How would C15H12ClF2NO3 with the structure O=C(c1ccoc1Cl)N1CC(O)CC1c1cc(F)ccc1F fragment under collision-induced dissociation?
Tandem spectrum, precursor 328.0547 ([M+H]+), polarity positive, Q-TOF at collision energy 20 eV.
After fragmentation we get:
#M/Z	INTENSITY %
128.974	100
146.001	5
165.051	2
188.011	18
214.028	2
310.045	12
328.055	96
